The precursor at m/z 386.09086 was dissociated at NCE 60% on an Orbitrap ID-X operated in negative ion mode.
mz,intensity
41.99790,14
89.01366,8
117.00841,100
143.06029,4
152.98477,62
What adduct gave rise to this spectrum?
[M-H]-
What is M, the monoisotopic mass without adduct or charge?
387.0986
Give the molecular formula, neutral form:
C19H18ClN3O4
Give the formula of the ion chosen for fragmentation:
C19H17ClN3O4-
Proposed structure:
O=C1Nc2nc(Cl)ccc2C2(CCN(C(=O)OCc3ccccc3)CC2)O1
